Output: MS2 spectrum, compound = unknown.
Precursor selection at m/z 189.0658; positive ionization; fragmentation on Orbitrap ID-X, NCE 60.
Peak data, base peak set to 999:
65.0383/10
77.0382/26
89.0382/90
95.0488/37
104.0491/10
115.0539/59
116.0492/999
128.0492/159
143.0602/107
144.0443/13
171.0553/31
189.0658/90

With [M+H]+ as the ion type, we get M = 189.0658 - 1.0073 = 188.0585.
Mass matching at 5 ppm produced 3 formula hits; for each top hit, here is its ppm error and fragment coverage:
C10H8N2O2 -0.3 ppm, 100%
C7H12ClF3 +3.0 ppm, 0%
C5H9ClN6 +4.3 ppm, 1%
Under C10H8N2O2, m/z 128.0492 reads as C9H6N+; under C5H9ClN6 it has no valid formula.
Top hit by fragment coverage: C10H8N2O2 [-0.3 ppm, RDBE 8]
Explaining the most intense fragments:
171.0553 C10H7N2O+, loss of water (H2O)
143.0602 C9H7N2+, loss of formic acid (or H2O + CO) (CH2O2)
128.0492 C9H6N+, loss of CH3NO2
Record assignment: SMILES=O=C(O)c1cnc(-c2ccccc2)[nH]1; formula=C10H8N2O2
What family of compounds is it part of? Azoles
